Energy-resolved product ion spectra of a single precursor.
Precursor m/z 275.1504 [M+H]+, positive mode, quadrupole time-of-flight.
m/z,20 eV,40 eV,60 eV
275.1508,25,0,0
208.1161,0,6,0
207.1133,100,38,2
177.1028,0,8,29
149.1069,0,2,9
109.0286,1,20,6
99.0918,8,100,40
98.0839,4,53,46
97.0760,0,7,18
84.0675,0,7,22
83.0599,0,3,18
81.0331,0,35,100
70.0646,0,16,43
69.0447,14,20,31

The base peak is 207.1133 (C11H15N2O2+) when the collision energy is low and 81.0331 (C5H5O+) when it is high.
fragments	207.1133 C11H15N2O2+; 177.1028 C10H13N2O+; 109.0286 C6H5O2+; 99.0918 C5H11N2+; 98.0839 C5H10N2+; 97.0760 C5H9N2+; 84.0675 C4H8N2+; 83.0599 C4H7N2+
formula	C14H18N4O2
smiles	CN1CCN(C(=O)Cc2ccoc2)CC1c1ncc[nH]1
